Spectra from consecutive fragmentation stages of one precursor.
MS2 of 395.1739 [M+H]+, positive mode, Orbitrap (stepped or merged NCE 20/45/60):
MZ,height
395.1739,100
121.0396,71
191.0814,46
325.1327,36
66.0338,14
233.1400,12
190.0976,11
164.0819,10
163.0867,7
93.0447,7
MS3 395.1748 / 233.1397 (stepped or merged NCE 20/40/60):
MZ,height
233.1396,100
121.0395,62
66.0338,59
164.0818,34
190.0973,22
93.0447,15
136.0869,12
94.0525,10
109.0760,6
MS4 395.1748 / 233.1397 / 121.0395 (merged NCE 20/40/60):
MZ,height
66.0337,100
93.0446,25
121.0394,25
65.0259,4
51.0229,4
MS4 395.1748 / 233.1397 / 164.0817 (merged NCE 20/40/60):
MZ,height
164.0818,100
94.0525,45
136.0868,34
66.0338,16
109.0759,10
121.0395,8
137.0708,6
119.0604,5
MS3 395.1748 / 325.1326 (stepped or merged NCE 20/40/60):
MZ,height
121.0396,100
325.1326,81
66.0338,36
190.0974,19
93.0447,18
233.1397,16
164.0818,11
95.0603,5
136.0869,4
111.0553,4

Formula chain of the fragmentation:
C18H27N4O4S+, minus C6H10O3S gives C12H17N4O+, minus C6H12N2 gives C6H5N2O+
C18H27N4O4S+, minus C6H10O3S gives C12H17N4O+, minus C4H7N gives C8H10N3O+
C18H27N4O4S+, minus C4H6O gives C14H21N4O3S+
{"formula": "C18H26N4O4S", "smiles": "CC(C)C(=O)Nc1cc(C(=O)N2CCN(C3CCS(=O)(=O)C3)CC2)ccn1"}
